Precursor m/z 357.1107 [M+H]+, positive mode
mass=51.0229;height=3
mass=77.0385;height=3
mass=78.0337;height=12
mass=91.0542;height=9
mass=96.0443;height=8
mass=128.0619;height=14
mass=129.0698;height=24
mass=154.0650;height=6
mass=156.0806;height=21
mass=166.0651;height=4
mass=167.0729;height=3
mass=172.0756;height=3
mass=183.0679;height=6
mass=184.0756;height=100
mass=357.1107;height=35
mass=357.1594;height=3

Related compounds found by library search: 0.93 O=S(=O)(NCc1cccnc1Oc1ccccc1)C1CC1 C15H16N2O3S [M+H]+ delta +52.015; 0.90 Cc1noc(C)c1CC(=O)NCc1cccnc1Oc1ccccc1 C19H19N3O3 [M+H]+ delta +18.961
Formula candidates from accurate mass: C18H16F4O3 (-0.4 ppm), C10H20F4N2O5S (+1.5 ppm), C18H17ClN4O2 (-1.6 ppm); 53 CHNOPSFCl formulas within 5 ppm
Chemical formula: C18H17ClN4O2
What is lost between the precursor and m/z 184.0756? C6H8ClN3O
Which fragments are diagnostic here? 77.0385 = phenyl
Common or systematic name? 4-CHLORO-1-ETHYL-N-[(2-PHENOXYPYRIDIN-3-YL)METHYL]-1H-PYRAZOLE-3-CARBOXAMIDE
Output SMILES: c1(Cl)cn(CC)nc1C(=O)NCc1cccnc1Oc1ccccc1
MS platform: Orbitrap ID-X, MSn scans merged into one pseudo-MS2
CE: stepped or merged NCE 20/30/40/60
